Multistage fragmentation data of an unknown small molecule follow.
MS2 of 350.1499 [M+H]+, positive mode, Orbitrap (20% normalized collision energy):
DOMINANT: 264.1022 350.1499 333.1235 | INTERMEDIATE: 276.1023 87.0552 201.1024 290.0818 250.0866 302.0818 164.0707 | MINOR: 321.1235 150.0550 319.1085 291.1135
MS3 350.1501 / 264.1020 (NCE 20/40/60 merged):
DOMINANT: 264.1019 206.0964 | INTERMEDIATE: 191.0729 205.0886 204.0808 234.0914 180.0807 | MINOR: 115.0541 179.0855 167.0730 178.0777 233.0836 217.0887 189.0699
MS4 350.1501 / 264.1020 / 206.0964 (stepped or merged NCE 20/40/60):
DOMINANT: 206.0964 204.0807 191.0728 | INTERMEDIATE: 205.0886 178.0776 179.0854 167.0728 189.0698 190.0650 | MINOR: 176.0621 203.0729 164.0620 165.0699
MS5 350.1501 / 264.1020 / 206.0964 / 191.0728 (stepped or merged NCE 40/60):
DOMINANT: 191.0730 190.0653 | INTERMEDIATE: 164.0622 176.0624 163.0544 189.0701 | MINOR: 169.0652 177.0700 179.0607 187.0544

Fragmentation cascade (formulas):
C20H20N3O3+, minus C3H6N2O gives C17H14NO2+, minus C2H2O2 gives C15H12N+, minus CH3 gives C14H9N+
formula: C20H19N3O3
smiles: CNC(=O)C1Cc2c([nH]c3ccccc23)C(c2ccc3c(c2)OCO3)N1
